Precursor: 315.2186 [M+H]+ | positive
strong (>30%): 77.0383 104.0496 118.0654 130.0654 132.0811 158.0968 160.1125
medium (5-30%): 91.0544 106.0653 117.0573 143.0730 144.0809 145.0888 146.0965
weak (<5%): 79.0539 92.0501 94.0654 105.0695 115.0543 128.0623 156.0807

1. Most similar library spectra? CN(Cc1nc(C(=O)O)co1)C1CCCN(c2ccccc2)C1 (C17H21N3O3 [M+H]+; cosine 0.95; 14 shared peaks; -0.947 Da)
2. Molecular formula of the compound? C18H26N4O
3. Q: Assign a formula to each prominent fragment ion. 160.1125 C11H14N+; 158.0968 C11H12N+; 132.0811 C9H10N+; 104.0496 C7H6N+; 77.0383 C6H5+
4. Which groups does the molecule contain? tertiary amine; aniline nitrogen; benzene ring; piperidine
5. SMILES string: CC(C)c1nnc(CN(C)C2CCCN(c3ccccc3)C2)o1
6. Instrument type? Bruker timsTOF Pro 2
7. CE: 60 eV
8. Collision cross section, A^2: 175.2
